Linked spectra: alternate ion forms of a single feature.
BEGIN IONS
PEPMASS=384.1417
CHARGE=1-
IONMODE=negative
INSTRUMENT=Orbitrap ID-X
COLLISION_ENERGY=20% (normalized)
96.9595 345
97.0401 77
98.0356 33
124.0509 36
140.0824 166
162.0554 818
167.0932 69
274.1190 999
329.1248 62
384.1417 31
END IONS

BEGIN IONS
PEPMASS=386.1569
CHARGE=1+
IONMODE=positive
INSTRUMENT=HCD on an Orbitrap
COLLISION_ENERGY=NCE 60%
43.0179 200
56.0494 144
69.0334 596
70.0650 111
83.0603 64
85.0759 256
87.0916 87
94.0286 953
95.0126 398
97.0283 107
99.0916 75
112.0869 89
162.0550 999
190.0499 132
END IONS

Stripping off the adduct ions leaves 385.1490 from 384.1417 as [M-H]-, 385.1496 from 386.1569 as [M+H]+.
- MolecularFormula: C17H19N7O4
- Peak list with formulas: from the [M+H]+ precursor, 162.0550 C9H8NO2+, 94.0286 C5H4NO+, 85.0759 C4H9N2+, 69.0334 C4H5O+, 43.0179 C2H3O+
- Structural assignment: N1(C(=O)Cc2nc(-c3ccco3)oc2C)CCN(C(=O)Cn2cnnn2)CC1
